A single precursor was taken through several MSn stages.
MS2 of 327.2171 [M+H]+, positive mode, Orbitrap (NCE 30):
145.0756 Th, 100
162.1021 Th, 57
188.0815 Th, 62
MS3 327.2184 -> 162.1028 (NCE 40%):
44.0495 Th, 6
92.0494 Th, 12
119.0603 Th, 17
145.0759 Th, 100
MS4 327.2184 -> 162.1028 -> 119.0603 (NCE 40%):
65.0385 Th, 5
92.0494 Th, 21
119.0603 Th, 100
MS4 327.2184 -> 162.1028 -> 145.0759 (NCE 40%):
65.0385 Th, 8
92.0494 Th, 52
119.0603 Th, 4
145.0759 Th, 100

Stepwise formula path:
C19H27N4O+ -(C10H15NO)-> C9H12N3+ -(C2H5N)-> C7H7N2+
C19H27N4O+ -(C10H15NO)-> C9H12N3+ -(H3N)-> C9H9N2+
1. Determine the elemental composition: C19H26N4O
2. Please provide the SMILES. c1ccc2nc(C(C)NC(=O)NC3CCC4CCCC4C3)[nH]c2c1
